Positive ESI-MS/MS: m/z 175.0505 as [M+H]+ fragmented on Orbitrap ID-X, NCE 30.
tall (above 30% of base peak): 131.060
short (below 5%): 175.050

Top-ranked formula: C9H6N2O2. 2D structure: O=C(O)c1ccc2ccncc2n1. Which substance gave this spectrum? 1,7-NAPHTHYRIDINE-2-CARBOXYLIC ACID.
